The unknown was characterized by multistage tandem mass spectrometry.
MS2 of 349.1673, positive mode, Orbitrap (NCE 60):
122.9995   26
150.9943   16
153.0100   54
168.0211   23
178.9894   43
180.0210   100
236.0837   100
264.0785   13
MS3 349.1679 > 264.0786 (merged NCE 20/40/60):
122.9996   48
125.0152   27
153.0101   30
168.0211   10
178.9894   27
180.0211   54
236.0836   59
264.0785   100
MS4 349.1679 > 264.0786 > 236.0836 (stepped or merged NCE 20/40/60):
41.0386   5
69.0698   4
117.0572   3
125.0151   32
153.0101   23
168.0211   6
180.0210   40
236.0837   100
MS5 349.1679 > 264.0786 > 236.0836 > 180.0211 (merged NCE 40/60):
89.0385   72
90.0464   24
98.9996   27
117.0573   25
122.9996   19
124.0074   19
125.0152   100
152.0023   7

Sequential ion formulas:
C19H26ClN2O2+ -(C5H11N)-> C14H15ClNO2+ -(CO)-> C13H15ClNO+ -(C4H8)-> C9H7ClNO+
- What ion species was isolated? [M+H]+
- Composition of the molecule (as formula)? C19H25ClN2O2
- Translate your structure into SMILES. c1(CC(=O)N2CCCCC2)c(Cl)cccc1C(=O)N1CCCCC1
